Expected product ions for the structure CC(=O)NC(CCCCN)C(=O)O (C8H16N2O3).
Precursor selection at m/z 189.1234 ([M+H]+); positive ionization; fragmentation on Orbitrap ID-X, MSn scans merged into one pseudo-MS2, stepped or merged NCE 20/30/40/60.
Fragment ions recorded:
strong (>30%): 84.081 129.102
medium (5-30%): 56.049 67.054 126.091 130.086 147.113 189.123
